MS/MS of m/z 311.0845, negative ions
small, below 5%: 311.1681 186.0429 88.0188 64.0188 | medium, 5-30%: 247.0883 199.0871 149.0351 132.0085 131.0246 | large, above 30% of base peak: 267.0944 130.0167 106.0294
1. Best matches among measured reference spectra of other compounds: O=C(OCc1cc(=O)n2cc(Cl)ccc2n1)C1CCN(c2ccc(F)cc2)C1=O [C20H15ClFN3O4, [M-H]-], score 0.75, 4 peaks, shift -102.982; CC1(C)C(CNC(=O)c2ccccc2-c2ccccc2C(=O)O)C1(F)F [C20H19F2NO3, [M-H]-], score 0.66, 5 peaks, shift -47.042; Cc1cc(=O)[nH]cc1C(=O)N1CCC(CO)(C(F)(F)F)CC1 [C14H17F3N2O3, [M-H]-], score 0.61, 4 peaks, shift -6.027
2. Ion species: [M-H]-
3. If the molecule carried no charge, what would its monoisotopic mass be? 312.0922
4. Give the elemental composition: C14H14F2N2O4
5. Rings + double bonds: 8
6. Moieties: carboxylic acid; amide; furan
7. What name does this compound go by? 5-[(1,1-difluoro-2-methylpent-4-en-2-yl)carbamoyl]-4H-furo[3,2-b]pyrrole-3-carboxylic acid
8. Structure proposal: C=CCC(C)(NC(=O)c1cc2occ(C(=O)O)c2[nH]1)C(F)F
9. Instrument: Orbitrap ID-X
10. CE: NCE 30
